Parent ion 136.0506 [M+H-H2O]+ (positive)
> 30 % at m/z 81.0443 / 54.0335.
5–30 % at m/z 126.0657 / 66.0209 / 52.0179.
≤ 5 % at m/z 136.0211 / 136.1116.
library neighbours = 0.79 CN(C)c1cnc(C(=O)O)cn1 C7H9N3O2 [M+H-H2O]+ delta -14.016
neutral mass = 153.0538
formula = C6H7N3O2
name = 5-(methylamino)pyrazine-2-carboxylic acid
smiles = CNc1cnc(C(=O)O)cn1
instrument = Orbitrap ID-X
collision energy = NCE 30%
